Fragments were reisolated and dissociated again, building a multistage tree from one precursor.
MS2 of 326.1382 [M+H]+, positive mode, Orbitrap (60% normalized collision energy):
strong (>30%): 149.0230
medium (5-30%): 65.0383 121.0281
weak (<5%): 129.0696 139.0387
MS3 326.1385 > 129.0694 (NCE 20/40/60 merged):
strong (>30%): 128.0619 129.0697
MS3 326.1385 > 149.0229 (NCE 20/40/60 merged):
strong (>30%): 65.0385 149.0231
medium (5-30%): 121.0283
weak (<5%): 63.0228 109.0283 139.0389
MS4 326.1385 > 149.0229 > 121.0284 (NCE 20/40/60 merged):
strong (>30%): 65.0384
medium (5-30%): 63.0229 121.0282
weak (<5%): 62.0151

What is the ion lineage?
C19H20NO4+ -(C9H11NO4)-> C10H9+
C19H20NO4+ -(C11H15NO)-> C8H5O3+ -(CO)-> C7H5O2+
From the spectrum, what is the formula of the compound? C19H19NO4. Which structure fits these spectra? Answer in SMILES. CN(CC1Cc2ccccc2CO1)C(=O)c1ccc2c(c1)OCO2.
